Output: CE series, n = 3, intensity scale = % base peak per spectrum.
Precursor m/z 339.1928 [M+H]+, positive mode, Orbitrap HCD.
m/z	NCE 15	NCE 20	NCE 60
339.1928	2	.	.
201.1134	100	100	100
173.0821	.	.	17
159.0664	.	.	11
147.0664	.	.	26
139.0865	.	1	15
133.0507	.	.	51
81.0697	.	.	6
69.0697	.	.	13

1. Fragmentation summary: 201.1134 C11H13N4+, 173.0821 C9H9N4+, 159.0664 C8H7N4+, 147.0664 C7H7N4+, 139.0865 C7H11N2O+, 133.0507 C6H5N4+, 69.0697 C5H9+
2. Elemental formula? C18H22N6O
3. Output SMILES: Cc1nc(C)c(C)c(OCC2CCN(c3nccc(C#N)n3)CC2)n1
